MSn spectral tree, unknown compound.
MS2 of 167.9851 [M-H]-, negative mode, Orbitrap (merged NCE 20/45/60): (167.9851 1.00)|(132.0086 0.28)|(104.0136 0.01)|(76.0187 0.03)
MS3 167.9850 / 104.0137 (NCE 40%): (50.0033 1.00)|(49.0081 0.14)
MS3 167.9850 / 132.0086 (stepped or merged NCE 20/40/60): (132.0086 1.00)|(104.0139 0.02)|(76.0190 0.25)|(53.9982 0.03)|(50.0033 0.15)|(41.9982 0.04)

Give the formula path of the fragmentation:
C7H3ClNO2-, minus CHClO gives C6H2NO-
C7H3ClNO2-, minus ClH gives C7H2NO2-
{"formula": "C7H4ClNO2", "smiles": "O=c1[nH]c2cc(Cl)ccc2o1", "name": "chlorzoxazone"}
